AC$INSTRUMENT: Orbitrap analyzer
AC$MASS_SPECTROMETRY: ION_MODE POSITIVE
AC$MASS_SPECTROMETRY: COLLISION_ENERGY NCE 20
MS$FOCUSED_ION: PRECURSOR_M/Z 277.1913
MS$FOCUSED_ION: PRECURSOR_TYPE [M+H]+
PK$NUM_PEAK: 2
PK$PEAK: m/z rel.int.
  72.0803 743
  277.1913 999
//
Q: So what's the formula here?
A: C16H24N2O2
Q: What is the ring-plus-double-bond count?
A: 6
Q: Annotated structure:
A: CN(C)CCOc1cccc(NC(=O)C2CCCC2)c1
Q: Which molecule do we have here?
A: N-{3-[2-(dimethylamino)ethoxy]phenyl}cyclopentanecarboxamide
